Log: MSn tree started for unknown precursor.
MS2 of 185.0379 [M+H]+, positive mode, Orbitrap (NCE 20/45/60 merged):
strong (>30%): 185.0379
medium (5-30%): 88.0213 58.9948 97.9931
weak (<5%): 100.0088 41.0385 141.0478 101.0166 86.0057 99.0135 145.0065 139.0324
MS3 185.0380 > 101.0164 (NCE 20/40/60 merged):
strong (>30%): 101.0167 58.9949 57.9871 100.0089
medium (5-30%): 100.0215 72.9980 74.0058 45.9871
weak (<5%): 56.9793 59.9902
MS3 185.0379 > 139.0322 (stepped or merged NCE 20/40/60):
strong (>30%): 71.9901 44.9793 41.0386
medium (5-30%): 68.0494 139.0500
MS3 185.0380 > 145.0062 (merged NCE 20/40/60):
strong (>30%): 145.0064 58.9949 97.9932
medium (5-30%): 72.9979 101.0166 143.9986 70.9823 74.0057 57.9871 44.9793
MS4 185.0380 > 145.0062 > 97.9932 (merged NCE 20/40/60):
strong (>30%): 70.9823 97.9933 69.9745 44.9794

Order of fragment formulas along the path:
C7H9N2O2S+ -(C4H4O2)-> C3H5N2S+
C7H9N2O2S+ -(CH2O2)-> C6H7N2S+
C7H9N2O2S+ -(C3H4)-> C4H5N2O2S+ -(CH3O2)-> C3H2N2S+
Q: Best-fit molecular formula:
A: C7H8N2O2S
Q: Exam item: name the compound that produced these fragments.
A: 2-(cyclopropylamino)-1,3-thiazole-5-carboxylic acid
Q: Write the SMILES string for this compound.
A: O=C(O)c1cnc(NC2CC2)s1
